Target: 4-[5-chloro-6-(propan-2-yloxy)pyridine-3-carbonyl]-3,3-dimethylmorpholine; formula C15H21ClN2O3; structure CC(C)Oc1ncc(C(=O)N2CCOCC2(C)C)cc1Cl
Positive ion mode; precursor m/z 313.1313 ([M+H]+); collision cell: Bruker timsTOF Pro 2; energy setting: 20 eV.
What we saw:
[
98.097(3)
155.985(43)
184.053(3)
198.032(32)
199.027(100)
200.012(8)
202.018(7)
241.074(42)
242.058(6)
271.084(14)
313.132(49)
]
Collision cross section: 177.3
